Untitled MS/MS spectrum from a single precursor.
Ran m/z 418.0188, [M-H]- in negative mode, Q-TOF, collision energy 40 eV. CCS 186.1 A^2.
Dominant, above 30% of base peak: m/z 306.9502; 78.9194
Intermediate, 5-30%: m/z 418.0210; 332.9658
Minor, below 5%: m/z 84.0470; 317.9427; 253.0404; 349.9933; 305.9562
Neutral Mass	419.0256
Precursor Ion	C16H13BrF4N3O-
Formula	C16H14BrF4N3O
Rdbe	9
Smiles	C1(C(=O)NCCNc2cc(C(F)(F)F)nc3c(F)cc(Br)cc23)CC1
